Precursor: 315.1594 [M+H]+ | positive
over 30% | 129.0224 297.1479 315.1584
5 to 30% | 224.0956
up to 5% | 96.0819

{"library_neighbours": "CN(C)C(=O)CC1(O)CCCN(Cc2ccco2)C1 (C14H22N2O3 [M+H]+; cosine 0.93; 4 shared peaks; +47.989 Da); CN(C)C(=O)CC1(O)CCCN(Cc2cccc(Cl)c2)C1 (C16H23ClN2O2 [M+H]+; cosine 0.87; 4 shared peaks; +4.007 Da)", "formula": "C14H23ClN4O2", "neutral_losses": "H2O (water) to 297.1479", "rdbe": "5", "smiles": "CN(C)C(=O)CC1(O)CCCN(Cc2c(Cl)cnn2C)C1", "instrument": "Bruker timsTOF Pro 2", "collision_energy": "20/40/60 eV combined", "ccs": "170.3"}
